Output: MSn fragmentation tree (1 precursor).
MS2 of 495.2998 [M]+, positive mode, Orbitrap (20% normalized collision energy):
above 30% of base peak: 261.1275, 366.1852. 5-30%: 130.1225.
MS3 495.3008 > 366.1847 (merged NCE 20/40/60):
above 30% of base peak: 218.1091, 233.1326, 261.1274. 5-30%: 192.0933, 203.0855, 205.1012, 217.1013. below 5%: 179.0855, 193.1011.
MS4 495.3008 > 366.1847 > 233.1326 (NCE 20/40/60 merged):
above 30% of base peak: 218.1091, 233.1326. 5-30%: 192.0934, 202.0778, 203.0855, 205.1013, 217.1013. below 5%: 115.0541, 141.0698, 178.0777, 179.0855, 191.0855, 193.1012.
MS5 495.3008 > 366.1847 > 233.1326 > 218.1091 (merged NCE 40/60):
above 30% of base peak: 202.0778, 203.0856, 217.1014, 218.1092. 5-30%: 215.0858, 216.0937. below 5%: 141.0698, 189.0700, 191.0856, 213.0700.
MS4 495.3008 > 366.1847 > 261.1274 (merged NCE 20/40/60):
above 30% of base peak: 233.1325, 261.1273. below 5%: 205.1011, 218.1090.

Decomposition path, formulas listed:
C33H39N2O2+ -(C7H15NO)-> C26H24NO+ -(C8H7NO)-> C18H17+ -(CH3)-> C17H14+
C33H39N2O2+ -(C7H15NO)-> C26H24NO+ -(C7H7N)-> C19H17O+
{"formula": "C33H39N2O2+", "smiles": "Cc1ccc(-c2ccc3c(c2)C=C(C(=O)Nc2ccc(C[N+](C)(C)C4CCOCC4)cc2)CCC3)cc1"}
